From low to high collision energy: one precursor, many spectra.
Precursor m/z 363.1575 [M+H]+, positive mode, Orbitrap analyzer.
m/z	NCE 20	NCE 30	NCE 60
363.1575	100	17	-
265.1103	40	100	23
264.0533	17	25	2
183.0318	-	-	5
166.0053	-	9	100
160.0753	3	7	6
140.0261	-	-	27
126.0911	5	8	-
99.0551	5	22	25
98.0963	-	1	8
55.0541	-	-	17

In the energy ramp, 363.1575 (C18H24ClN4O2+) starts as the base peak and 166.0053 (C8H5ClNO+) ends as it.
Q: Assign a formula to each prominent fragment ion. 265.1103 C14H18ClN2O+, 264.0533 C12H11ClN3O2+, 166.0053 C8H5ClNO+, 140.0261 C7H7ClN+, 99.0551 C4H7N2O+, 55.0541 C4H7+
Which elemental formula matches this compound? C18H23ClN4O2
Predicted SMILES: CCc1nnc(CNc2ccc(C(=O)N3CCCCC3C)c(Cl)c2)o1
